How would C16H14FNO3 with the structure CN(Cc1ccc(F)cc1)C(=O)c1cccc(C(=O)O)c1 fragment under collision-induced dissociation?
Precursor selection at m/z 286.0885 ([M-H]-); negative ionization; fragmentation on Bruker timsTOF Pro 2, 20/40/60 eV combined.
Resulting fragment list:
77.0400[0.07], 134.0411[0.06], 134.0603[0.04], 136.0566[0.07], 144.0453[0.03], 149.0285[0.24]
164.0519[1.00], 165.0708[0.09], 183.0613[0.03], 222.0922[0.06], 227.0738[0.02], 242.0990[0.60]
286.0893[0.49]
